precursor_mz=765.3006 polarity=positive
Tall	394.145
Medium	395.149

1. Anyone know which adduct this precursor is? [2M+Na]+
2. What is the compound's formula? C21H25NO3S
3. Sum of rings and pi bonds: 10
4. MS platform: Bruker timsTOF Pro 2
5. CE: 20/40/60 eV combined
6. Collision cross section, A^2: 275.1
